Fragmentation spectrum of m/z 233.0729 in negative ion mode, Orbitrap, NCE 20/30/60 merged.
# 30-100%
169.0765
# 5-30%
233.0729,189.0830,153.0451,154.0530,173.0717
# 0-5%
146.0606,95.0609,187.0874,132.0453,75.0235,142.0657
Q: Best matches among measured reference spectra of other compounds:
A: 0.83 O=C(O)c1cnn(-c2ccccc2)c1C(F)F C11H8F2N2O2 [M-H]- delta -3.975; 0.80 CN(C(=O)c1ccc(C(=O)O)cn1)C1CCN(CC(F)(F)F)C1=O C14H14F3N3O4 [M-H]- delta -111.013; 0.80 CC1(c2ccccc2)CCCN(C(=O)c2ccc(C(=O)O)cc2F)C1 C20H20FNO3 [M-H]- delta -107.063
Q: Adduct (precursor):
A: [M-H]-
Q: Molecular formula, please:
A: C12H11FN2O2
Q: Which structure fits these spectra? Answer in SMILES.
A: Cc1cc(C)n(-c2ccc(C(=O)O)cc2F)n1
